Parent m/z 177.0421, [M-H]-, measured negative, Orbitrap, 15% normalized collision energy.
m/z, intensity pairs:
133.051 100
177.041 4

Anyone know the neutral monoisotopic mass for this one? 178.0491. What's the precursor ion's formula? C7H5N4O2-. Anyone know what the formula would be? C7H6N4O2. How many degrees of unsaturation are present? 7. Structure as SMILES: Cc1nc2ncnn2cc1C(=O)O.
